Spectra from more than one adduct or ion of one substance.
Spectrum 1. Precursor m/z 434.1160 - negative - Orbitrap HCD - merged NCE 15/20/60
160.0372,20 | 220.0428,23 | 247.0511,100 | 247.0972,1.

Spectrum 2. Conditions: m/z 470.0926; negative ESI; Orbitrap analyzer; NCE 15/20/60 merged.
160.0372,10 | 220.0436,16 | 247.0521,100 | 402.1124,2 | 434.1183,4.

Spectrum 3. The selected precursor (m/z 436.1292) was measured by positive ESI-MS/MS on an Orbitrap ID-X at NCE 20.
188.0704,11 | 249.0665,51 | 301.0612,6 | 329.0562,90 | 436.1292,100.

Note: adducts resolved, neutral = 435.1233 from 434.1160 as [M-H]-, 435.1232 from 470.0926 as [M+Cl]-, 435.1219 from 436.1292 as [M+H]+.
What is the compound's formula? C21H20F3N3O2S
Identify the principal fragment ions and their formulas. from the [M+Cl]- precursor, 247.0521 C10H10F3N2S-; 220.0436 C11H10NO2S-
Any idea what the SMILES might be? c1(C(F)(F)F)cccc(N=C2SC(CC(=O)Nc3cccc(C)c3)C(=O)N2CC)c1
